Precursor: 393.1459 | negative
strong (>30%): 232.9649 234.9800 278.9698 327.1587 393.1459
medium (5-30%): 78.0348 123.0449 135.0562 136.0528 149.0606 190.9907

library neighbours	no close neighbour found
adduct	[M+Cl]-
neutral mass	358.1780
formula	C21H26O5
class	Hydroxysteroids
name	prednisone
smiles	CC12C=CC(=O)C=C1CCC1C2C(=O)CC2(C)C1CCC2(O)C(=O)CO
instrument	Orbitrap ID-X, MSn scans merged into one pseudo-MS2
collision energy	merged NCE 20/30/40/60
